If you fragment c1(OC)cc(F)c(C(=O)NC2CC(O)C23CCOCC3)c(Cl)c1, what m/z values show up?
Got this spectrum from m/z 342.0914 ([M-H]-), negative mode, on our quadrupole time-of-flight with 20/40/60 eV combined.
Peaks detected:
DOMINANT (30-100%) at m/z 159.002 [C7H5ClFO-].
INTERMEDIATE (5-30%) at m/z 89.003	182.081 [C9H12NO3-]	222.091	342.095.
MINOR (0-5%) at m/z 184.028.
Ion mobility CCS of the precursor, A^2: 178.4
